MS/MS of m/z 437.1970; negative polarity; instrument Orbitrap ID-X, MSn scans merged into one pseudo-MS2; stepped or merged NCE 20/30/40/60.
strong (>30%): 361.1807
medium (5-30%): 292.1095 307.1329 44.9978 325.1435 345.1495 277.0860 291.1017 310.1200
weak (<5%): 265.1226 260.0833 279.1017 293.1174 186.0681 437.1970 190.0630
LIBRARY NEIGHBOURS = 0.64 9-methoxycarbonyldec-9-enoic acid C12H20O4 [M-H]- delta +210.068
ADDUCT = [M+HCOO]-
FORMULA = C22H29FO5
FRAGMENTS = 361.1807 C21H26FO4-; 325.1435 C20H21O4-; 310.1200 C19H18O4-; 307.1329 C20H19O3-; 292.1095 C19H16O3-
SMILES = CC1CC2C3CCC4=CC(=O)C=CC4(C)C3(F)C(O)CC2(C)C1(O)C(=O)CO
